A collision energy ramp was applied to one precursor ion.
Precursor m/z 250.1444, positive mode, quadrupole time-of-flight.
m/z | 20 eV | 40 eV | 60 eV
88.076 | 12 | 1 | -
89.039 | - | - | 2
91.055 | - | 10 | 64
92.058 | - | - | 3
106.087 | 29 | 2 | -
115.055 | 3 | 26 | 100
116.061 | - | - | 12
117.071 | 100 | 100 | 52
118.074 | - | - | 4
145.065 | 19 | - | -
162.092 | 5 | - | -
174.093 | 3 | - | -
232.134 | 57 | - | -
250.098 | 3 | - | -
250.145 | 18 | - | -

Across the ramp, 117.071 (C9H9+) is the base peak at the low end and 115.055 (C9H7+) at the high end.
What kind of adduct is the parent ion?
[M+H]+
What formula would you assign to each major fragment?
232.134 C14H18NO2+; 145.065 C10H9O+; 117.071 C9H9+; 115.055 C9H7+; 106.087 C4H12NO2+; 91.055 C7H7+; 88.076 C4H10NO+
Composition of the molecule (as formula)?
C14H19NO3
Which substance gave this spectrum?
N-(2,3-dihydroxybutyl)-2,3-dihydro-1H-indene-2-carboxamide
2D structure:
CC(O)C(O)CNC(=O)C1Cc2ccccc2C1
